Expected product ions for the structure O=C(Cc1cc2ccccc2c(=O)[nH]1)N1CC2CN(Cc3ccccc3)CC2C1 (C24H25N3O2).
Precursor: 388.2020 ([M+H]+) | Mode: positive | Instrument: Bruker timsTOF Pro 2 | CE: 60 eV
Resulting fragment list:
91.0543 100
103.0546 6
113.1075 9
131.0496 15
158.0607 31
203.0861 4
230.0970 8
248.1072 5
